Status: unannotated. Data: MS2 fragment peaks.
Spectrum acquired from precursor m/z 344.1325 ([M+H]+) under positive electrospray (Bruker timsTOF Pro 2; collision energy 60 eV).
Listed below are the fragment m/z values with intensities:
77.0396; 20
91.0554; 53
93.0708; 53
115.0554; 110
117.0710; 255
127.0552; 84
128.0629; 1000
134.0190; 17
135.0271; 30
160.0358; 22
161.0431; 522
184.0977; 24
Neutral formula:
C19H21NO3S
2D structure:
CC(NC(=O)C12CCC(C(=O)O)(CC1)C2)c1cc2ccccc2s1
What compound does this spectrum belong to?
4-{[1-(1-benzothiophen-2-yl)ethyl]carbamoyl}bicyclo[2.2.1]heptane-1-carboxylic acid
